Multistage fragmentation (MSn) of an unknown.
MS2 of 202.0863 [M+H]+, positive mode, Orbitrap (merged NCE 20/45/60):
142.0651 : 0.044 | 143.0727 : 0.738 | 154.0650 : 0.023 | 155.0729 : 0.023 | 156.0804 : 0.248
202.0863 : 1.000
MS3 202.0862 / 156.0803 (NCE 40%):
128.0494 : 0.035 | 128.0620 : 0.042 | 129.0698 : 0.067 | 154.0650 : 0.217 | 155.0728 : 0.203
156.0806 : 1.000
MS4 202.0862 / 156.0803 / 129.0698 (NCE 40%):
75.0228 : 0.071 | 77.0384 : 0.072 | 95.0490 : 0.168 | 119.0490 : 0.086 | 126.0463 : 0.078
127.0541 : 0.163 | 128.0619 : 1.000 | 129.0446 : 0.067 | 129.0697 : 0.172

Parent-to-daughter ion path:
C12H12NO2+, minus CH2O2 gives C11H10N+, minus CHN gives C10H9+
- Neutral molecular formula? C12H11NO2
- What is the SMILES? O=C(O)CCc1ccnc2ccccc12
- What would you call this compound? 4-quinolinepropanoic acid
